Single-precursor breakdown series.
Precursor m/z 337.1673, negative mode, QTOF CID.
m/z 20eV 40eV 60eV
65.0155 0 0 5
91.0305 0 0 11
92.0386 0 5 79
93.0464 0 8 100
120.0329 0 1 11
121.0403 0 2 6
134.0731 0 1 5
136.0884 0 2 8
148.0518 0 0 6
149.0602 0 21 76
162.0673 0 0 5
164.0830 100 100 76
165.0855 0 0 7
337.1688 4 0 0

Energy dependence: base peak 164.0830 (C8H10N3O-) at low CE -> 93.0464 (C5H5N2-) at high CE.
Adduct: [M-H]-
Fragments: 164.0830 C8H10N3O-; 120.0329 C6H4N2O-; 93.0464 C5H5N2-; 92.0386 C5H4N2-; 91.0305 C5H3N2-
Formula: C19H22N4O2
Smiles: CN(C)C(=O)c1cc(NC(=O)NC(c2ccccc2)C2CC2)ccn1
